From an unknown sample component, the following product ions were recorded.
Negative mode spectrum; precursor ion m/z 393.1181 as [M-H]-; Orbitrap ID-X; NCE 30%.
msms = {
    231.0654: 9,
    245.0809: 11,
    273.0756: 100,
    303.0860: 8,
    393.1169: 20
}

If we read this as [M-H]-, the neutral should be 393.1181 + 1.0073 = 394.1254 Da.
The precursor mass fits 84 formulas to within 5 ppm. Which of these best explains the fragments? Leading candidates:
C11H25F2N4O5PS +0.6 ppm, 100%
C12H19FN6O8 +1.4 ppm, 100%
C13H15FN10O4 -2.0 ppm, 100%
C19H22O9 -2.6 ppm, 100%
Result: C19H22O9 (-2.6 ppm, RDBE 9). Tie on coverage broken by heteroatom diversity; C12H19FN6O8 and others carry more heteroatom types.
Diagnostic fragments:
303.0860 C16H15O6-, loss of C3H6O3
273.0756 C15H13O5-, loss of C4H8O4
245.0809 C14H13O4-, loss of C5H8O5
231.0654 C13H11O4-, loss of an anhydrohexose (C6H10O5)
Matched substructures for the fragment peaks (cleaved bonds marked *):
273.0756 *C(O)C(*)c1c(O)cc(C)c2c(=O)cc(CC(C)=O)oc12
245.0809 *C(*)c1c(O)cc(C)c2c(=O)cc(CC(C)=O)oc12
231.0654 *c1c(O)cc(C)c2c(=O)cc(CC(C)=O)oc12
Pretty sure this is Aloeresin B, C19H22O9, SMILES CC(=O)Cc1cc(=O)c2c(C)cc(O)c(C3OC(CO)C(O)C(O)C3O)c2o1.
Origin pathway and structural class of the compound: Polyketides; Chromanes; Chromones
